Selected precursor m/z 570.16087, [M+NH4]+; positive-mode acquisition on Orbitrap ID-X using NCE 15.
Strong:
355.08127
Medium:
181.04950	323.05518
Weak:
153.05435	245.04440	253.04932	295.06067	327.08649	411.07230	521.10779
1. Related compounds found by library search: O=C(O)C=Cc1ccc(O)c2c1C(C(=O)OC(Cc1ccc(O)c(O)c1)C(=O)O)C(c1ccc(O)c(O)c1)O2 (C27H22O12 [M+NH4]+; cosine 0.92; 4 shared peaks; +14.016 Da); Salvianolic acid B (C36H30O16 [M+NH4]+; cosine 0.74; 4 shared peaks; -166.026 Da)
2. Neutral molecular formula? C28H24O12
3. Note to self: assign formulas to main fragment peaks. 355.08127 C19H15O7+; 323.05518 C18H11O6+; 181.04950 C9H9O4+
4. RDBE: 17
5. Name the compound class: Phenylpropanoids and polyketides > 2-arylbenzofuran flavonoids
6. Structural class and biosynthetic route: Shikimates and Phenylpropanoids; Lignans; Neolignans
7. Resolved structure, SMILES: COC(=O)C1c2c(C=CC(=O)OC(Cc3ccc(O)c(O)c3)C(=O)O)ccc(O)c2OC1c1ccc(O)c(O)c1
8. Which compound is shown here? Monomethyl lithospermate
9. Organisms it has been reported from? Salvia miltiorrhiza, Lithospermum erythrorhizon
